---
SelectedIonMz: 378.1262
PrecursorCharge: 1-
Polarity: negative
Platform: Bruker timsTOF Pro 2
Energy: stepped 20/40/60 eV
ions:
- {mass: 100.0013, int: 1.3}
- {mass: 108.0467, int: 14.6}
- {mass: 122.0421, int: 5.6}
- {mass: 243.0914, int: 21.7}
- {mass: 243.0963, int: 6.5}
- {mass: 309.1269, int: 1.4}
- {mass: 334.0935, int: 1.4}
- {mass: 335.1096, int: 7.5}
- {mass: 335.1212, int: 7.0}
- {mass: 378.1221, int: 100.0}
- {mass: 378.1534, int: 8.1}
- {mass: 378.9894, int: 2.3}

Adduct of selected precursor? [M-H]-. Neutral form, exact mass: 379.1332. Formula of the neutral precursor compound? C21H18FN3O3. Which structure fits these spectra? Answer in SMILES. Cc1cc(=O)[nH]cc1C(=O)Nc1ccc(C(=O)NCc2ccc(F)cc2)cc1.
